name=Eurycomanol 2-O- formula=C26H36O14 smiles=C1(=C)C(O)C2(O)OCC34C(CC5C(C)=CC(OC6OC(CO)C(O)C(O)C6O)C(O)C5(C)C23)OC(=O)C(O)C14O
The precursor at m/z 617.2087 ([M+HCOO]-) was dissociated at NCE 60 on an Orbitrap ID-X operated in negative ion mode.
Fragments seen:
mz 59.013 abund 1000; mz 71.013 abund 444; mz 85.029 abund 100; mz 89.024 abund 244; mz 99.045 abund 144; mz 101.024 abund 342; mz 113.024 abund 139; mz 125.024 abund 130; mz 267.103 abund 118; mz 283.134 abund 450; mz 299.128 abund 132; mz 301.145 abund 128
